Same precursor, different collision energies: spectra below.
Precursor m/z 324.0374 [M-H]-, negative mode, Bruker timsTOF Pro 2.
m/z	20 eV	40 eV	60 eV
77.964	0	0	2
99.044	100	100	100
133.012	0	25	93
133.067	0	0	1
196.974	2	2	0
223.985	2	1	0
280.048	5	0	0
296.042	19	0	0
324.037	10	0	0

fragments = 296.042 C13H14NO3S2-, 133.012 C8H5S-, 99.044 C5H7O2-
formula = C14H15NO4S2
smiles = c1(S(=O)(=O)N2CC(C)(C)C2C(=O)O)csc2ccccc12
